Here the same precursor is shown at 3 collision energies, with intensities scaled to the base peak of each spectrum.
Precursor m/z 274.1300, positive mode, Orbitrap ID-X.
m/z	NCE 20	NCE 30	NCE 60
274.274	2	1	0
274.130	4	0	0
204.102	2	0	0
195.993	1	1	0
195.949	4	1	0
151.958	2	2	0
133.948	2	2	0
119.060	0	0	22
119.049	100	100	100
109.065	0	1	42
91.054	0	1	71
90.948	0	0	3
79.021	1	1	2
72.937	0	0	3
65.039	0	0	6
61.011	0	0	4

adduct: [M+H]+
formula: C13H15N5O2
smiles: Cc1ccc(C(=O)N2CCOC(c3nn[nH]n3)C2)cc1
